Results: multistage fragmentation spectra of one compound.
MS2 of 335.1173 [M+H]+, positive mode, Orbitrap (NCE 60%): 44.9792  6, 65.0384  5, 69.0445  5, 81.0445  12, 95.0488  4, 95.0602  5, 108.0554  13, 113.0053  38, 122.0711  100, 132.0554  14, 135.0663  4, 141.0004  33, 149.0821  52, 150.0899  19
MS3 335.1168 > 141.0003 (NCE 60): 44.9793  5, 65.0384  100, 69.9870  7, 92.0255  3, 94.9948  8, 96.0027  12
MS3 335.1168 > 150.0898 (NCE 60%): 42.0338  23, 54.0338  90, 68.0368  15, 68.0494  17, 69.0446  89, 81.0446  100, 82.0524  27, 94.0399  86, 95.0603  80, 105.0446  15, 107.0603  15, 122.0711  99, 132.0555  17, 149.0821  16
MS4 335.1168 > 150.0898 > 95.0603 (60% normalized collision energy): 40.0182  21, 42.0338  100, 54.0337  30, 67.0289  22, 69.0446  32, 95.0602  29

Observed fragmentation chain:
C15H19N4O3S+ -(C9H14N4O)-> C6H5O2S+
C15H19N4O3S+ -(C8H9O3S)-> C7H10N4+
Assigned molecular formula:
C15H18N4O3S
Compound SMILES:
CCOc1ccccc1S(=O)(=O)NCCn1ccn2nccc12
